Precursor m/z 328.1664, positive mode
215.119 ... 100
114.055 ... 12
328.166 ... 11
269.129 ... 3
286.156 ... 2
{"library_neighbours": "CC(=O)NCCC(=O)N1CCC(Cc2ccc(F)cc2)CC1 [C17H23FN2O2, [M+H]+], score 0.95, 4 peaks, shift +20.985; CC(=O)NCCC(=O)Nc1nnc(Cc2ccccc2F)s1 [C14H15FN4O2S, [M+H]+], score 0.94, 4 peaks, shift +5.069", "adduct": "[M+H]+", "candidate_formulas": "C11H27ClN5O2P (+0.1 ppm), C18H21N3O3 (+2.5 ppm), C13H27FNO5P (-6.0 ppm), C12H26ClN3O5 (+9.2 ppm), C11H26N3O6P (+9.8 ppm); 36 CHNOPSFCl formulas within 10 ppm", "formula": "C18H21N3O3", "smiles": "c1(Oc2ncccc2NC(=O)CCNC(C)=O)cccc(C)c1C", "name": "N-[2-(2,3-dimethylphenoxy)pyridin-3-yl]-3-acetamidopropanamide", "instrument": "Bruker timsTOF Pro 2", "collision_energy": "20 eV", "ccs": "178.1"}
